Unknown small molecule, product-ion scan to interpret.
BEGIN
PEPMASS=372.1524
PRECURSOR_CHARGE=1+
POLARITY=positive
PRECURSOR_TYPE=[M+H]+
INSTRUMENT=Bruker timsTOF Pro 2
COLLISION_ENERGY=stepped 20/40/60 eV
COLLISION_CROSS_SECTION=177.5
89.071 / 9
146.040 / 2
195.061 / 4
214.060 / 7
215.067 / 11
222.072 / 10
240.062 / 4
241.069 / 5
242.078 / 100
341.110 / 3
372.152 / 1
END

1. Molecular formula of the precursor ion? C20H20F2N3O2+
2. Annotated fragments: 242.078 C15H10F2N+, 241.069 C15H9F2N+, 89.071 C3H9N2O+
3. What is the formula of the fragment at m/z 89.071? C3H9N2O+
4. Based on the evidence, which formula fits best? C20H19F2N3O2
5. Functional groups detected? amide; benzene ring; indole; aryl fluoride
6. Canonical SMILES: CNC(=O)CNC(=O)CCc1c(-c2ccc(F)cc2)[nH]c2ccc(F)cc12
